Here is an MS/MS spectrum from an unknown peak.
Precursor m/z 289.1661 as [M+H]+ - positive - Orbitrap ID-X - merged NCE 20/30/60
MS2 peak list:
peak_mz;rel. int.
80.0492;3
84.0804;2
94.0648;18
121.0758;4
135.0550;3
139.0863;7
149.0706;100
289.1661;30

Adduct [M+H]+ -> M = 289.1661 - 1.0073 = 288.1588 Da
8 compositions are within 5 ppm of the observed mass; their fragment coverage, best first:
C15H20N4O2 +0.7 ppm, 100%
C12H21FN4O3 -3.3 ppm, 25%
C8H20N10S -1.7 ppm, 20%
The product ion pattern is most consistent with C15H20N4O2 (mass error +0.7 ppm, RDBE 8).
My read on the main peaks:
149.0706 C8H9N2O+, loss of C7H12N2O
139.0863 C7H11N2O+, loss of C8H10N2O
121.0758 C7H9N2+, loss of C8H12N2O2
94.0648 C6H8N+, loss of C9H13N3O2
Structure: CN(C)c1ccc(C(=O)N2CCN(C3CC3)C(=O)C2)cn1 (C15H20N4O2).
